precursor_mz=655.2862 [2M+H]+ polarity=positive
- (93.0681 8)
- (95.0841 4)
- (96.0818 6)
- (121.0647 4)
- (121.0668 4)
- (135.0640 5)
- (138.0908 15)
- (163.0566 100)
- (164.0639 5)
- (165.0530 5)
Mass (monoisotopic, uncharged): 327.1383
Identify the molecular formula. C18H18FN3O2
Translate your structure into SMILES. C#CCCC1(CCC(=O)NC(C)c2cc3cc(F)ccc3o2)N=N1
Instrument: Bruker timsTOF Pro 2
Collision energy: 40 eV
Collision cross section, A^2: 251.2
